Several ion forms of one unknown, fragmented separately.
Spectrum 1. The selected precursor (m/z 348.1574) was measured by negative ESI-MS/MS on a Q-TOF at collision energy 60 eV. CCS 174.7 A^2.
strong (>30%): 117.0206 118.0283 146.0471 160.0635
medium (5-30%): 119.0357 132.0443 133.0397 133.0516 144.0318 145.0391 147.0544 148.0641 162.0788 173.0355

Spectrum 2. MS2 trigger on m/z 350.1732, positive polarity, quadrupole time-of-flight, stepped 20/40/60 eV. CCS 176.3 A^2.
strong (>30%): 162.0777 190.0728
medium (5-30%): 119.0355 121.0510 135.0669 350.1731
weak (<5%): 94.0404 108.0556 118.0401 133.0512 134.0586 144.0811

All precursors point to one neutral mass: 349.1647 from 348.1574 as [M-H]-, 349.1659 from 350.1732 as [M+H]+.
Question: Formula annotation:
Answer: C18H19N7O
Question: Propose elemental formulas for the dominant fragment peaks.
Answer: from the [M-H]- precursor, 160.0635 C7H6N5-; 148.0641 C6H6N5-; 146.0471 C6H4N5-; 119.0357 C5H3N4-; 117.0206 C5HN4-
Question: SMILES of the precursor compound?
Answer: c12ncnc(N(C)CC(=O)NCCc3c[nH]c4ccccc34)c1[nH]cn2
